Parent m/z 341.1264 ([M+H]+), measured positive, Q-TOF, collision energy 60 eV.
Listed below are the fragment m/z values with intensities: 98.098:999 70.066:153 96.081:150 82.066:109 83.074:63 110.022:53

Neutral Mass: 340.1181
Precursor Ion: C12H20F3N4O2S+
Fragments: 98.098 C6H12N+, 96.081 C6H10N+, 70.066 C4H8N+
Formula: C12H19F3N4O2S
Rdbe: 4
Groups: tertiary amine, sulfonamide, piperidine, pyrazole, trifluoromethyl
Smiles: CN1CCC(N(C)S(=O)(=O)c2cnn(CC(F)(F)F)c2)CC1
Name: N-methyl-N-(1-methylpiperidin-4-yl)-1-(2,2,2-trifluoroethyl)-1H-pyrazole-4-sulfonamide
